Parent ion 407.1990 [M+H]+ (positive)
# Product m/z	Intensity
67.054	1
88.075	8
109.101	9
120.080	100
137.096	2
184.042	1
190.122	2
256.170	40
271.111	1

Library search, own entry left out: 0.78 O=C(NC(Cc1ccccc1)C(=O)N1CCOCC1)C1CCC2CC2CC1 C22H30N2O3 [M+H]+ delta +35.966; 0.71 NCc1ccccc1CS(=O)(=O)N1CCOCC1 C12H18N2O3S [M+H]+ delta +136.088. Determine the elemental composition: C21H30N2O4S. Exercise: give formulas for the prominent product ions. 256.170 C17H22NO+; 120.080 C8H10N+; 109.101 C8H13+; 88.075 C4H10NO+. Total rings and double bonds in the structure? 8. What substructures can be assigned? amide, sulfonamide, benzene ring, morpholine. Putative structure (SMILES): O=C(CC1CC2CCC1C2)NCc1ccccc1CS(=O)(=O)N1CCOCC1. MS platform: Orbitrap ID-X. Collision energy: NCE 30%.
